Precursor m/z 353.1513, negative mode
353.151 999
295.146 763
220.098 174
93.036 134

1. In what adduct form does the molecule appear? [M-H]-
2. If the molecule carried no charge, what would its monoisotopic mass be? 354.1580
3. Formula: C20H22N2O4
4. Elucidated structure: O=C(COc1ccccc1)Nc1ccc(CC(=O)N2CCOCC2)cc1
5. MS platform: Bruker timsTOF Pro 2
6. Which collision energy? 20 eV
7. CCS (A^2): 192.9
